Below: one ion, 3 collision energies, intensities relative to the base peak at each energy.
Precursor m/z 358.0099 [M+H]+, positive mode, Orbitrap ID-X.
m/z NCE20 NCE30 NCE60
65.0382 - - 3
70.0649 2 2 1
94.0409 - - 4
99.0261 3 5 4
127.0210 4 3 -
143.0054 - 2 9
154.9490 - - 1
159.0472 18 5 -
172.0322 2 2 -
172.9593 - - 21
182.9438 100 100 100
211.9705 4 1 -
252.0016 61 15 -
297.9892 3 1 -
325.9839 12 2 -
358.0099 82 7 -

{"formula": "C14H16BrNO3S", "smiles": "COC(=O)CSC1CCN(C(=O)c2cccc(Br)c2)C1", "name": "methyl 2-((1-(3-bromobenzoyl)pyrrolidin-3-yl)thio)acetate"}
